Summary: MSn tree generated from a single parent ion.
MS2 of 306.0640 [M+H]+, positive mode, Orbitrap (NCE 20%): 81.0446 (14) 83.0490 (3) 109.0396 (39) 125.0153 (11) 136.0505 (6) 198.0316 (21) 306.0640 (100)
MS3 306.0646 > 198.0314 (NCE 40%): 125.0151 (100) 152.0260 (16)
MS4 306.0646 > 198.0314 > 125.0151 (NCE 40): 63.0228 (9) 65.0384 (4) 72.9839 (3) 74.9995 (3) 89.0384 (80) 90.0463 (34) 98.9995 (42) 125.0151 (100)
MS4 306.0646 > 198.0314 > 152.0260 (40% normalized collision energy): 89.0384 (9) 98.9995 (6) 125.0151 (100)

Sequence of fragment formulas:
C14H13ClN3O3+ -(C5H4N2O)-> C9H9ClNO2+ -(C2H3NO2)-> C7H6Cl+
C14H13ClN3O3+ -(C5H4N2O)-> C9H9ClNO2+ -(CH2O2)-> C8H7ClN+
{"formula": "C14H12ClN3O3", "smiles": "O=C(O)CN(Cc1ccc(Cl)cc1)C(=O)c1ccnnc1"}
